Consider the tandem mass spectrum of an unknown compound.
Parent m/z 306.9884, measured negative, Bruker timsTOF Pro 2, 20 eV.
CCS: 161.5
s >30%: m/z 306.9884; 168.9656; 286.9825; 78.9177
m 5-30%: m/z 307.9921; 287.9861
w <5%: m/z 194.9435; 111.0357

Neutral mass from [M-H]-: 306.9884 + 1.0073 = 307.9957 Da.
The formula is C13H10BrFN2O (-1.2 ppm, RDBE 9).
With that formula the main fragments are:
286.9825 C13H8BrN2O-, loss of hydrogen fluoride (FH)
194.9435 C8H4BrO-, loss of C5H5FN2
168.9656 C7H6Br-, loss of C6H3FN2O
111.0357 C5H4FN2-, loss of C8H5BrO
78.9177 Br-, loss of C13H9FN2O; bromide
Fragment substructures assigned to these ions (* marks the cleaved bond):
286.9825 *c1cnccc1NC(=O)Cc1cccc(Br)c1
194.9435 *C(=O)Cc1cccc(Br)c1
168.9656 *Cc1cccc(Br)c1
111.0357 *Nc1ccncc1F
In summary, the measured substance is O=C(Cc1cccc(Br)c1)Nc1ccncc1F, of composition C13H10BrFN2O.
